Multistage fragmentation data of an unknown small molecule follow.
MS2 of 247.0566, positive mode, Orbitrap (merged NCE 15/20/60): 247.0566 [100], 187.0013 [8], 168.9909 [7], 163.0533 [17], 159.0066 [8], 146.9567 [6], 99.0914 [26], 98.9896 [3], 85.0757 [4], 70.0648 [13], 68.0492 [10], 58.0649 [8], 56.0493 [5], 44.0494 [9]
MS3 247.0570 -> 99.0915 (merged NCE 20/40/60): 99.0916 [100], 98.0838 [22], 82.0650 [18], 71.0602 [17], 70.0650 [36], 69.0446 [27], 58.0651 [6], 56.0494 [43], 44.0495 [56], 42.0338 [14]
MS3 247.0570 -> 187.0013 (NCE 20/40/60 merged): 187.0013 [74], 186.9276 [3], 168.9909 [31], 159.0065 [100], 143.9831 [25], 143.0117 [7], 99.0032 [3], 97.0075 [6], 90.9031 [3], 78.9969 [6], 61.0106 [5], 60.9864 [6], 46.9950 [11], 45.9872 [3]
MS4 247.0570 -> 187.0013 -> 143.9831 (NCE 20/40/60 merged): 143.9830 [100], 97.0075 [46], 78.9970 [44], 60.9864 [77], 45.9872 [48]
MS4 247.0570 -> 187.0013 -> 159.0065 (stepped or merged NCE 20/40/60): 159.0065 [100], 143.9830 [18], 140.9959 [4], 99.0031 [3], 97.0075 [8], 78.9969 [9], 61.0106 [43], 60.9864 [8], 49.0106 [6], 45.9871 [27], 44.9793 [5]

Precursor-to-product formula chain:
C9H15N2O2S2+ -(C4H4O2S2)-> C5H11N2+
adduct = [M+H]+
formula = C9H14N2O2S2
name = 1-(THIOPHENE-2-SULFONYL)-1,4-DIAZEPANE
smiles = O=S(=O)(c1cccs1)N1CCCNCC1
